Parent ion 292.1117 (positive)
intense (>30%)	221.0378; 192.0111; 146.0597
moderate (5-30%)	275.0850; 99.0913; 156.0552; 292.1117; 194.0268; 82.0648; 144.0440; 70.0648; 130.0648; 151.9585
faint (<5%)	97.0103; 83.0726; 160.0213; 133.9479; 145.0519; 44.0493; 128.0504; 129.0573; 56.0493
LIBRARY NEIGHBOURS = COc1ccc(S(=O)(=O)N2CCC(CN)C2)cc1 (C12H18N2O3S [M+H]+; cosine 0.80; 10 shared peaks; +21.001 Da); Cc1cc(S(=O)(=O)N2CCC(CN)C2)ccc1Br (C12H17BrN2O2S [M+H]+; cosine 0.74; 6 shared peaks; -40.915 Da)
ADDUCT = [M+H]+
FORMULA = C14H17N3O2S
FRAGMENTS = 275.0850 C14H15N2O2S+, 221.0378 C10H9N2O2S+, 192.0111 C9H6NO2S+
SMILES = NC1CCN(S(=O)(=O)c2cccc3cnccc23)CC1
INSTRUMENT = Orbitrap ID-X
COLLISION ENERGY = 30% (normalized)
